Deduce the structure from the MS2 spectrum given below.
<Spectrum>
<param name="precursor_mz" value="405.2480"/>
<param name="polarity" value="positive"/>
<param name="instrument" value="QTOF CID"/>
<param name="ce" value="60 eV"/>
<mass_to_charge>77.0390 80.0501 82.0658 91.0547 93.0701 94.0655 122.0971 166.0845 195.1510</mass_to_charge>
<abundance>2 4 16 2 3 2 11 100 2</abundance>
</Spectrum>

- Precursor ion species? [M+H]+
- Empirical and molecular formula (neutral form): C19H31F3N4O2
- Functional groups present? amide, tertiary amine, piperidine, pyrrolidine, trifluoromethyl
- What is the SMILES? CN(C)C(=O)CN1C2CCC1CC(NC(=O)CN1CCC(C(F)(F)F)CC1)C2
